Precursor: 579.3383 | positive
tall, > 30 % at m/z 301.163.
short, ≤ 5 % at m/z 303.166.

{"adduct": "[2M+Na]+", "neutral_mass": "278.1743", "formula": "C14H22N4O2", "instrument": "Bruker timsTOF Pro 2", "collision_energy": "40 eV", "ccs": "242.0"}
